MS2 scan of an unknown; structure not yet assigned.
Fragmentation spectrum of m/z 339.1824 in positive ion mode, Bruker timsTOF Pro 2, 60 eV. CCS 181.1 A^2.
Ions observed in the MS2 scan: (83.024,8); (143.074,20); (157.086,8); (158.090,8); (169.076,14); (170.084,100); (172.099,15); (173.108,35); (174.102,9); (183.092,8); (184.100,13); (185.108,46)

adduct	[M+H]+
formula	C19H22N4O2
smiles	c1cc(C)c2ncc(C)c(NCC3CCOC3c3nc(C)no3)c2c1
